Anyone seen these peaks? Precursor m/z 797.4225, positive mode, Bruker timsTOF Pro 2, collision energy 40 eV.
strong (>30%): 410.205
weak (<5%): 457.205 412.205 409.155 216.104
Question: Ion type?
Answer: [2M+Na]+
Question: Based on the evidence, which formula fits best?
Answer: C21H29N3O4
Question: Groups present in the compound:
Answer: amide; lactam; methoxy; benzene ring; pyrrolidine
Question: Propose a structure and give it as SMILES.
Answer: CNC(=O)C1(COC)CCCN1C(=O)C(C(C)C)N1Cc2ccccc2C1=O
